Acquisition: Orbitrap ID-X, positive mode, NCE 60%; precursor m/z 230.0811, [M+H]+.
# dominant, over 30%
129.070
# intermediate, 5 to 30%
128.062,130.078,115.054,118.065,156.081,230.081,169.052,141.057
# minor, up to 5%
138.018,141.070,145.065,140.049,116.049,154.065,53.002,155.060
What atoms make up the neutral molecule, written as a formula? C13H11NO3
SMILES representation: Cc1cccc(-c2ccc(C(=O)O)c(=O)[nH]2)c1
